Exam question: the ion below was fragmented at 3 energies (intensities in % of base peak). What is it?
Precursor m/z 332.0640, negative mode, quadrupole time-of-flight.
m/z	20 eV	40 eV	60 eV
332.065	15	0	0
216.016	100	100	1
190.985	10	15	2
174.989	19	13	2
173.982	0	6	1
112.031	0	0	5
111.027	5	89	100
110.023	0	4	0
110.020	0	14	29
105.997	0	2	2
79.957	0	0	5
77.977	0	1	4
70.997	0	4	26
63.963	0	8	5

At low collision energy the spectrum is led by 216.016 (C8H10NO2S2-); at high energy, 111.027 (C6H7S-) takes over.
Which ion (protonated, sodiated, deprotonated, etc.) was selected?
[M-H]-
Give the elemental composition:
C13H19NO5S2
Canonical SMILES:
Cc1cc(C)c(S(=O)(=O)N2CC(C)(C)OCC2C(=O)O)s1
